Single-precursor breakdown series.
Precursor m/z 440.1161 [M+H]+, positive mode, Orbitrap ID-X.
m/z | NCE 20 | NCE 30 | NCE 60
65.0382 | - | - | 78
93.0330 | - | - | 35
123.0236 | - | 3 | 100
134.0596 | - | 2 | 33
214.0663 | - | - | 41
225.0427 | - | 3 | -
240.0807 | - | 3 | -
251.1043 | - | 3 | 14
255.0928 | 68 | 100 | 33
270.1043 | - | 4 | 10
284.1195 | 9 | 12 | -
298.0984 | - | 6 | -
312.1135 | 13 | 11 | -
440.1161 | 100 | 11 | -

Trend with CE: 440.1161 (C23H20ClFN3O3+) dominant early, 123.0236 (C7H4FO+) dominant late.
{"formula": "C23H19ClFN3O3", "smiles": "CC(=NNC(=O)COc1ccccc1Cl)c1ccc(NC(=O)c2cccc(F)c2)cc1"}
